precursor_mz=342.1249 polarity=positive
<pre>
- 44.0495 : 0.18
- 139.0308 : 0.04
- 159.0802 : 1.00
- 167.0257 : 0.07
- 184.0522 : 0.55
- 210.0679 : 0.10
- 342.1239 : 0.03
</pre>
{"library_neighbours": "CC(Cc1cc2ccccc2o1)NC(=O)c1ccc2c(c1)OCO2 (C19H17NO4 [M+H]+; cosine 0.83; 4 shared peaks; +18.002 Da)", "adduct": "[M+H]+", "formula": "C20H20ClNO2", "fragments": "210.0679 C11H13ClNO+, 184.0522 C9H11ClNO+, 167.0257 C9H8ClO+, 159.0802 C11H11O+, 139.0308 C8H8Cl+, 44.0495 C2H6N+", "smiles": "CC(Cc1cc2ccccc2o1)NC(=O)CCc1cccc(Cl)c1", "instrument": "Orbitrap ID-X", "collision_energy": "20% (normalized)"}
